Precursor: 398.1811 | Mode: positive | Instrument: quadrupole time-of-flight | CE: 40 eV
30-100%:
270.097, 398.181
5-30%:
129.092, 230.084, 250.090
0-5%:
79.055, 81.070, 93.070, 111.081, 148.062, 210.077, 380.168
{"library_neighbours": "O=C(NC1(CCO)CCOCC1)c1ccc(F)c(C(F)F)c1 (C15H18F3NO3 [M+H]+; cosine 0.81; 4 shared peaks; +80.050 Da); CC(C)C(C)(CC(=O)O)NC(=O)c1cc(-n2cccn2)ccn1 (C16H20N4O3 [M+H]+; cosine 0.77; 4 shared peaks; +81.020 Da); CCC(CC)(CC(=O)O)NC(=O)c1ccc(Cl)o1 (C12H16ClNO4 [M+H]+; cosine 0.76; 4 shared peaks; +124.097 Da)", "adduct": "[M+H]+", "formula": "C18H22F3N5O2", "fragments": "270.097 C11H11F3N5+, 230.084 C11H9FN5+, 129.092 C7H13O2+", "rdbe": "9", "smiles": "OCC1(Cn2cnc3c(N4CC5CC5(C(F)(F)F)C4)ncnc32)CCOCC1"}
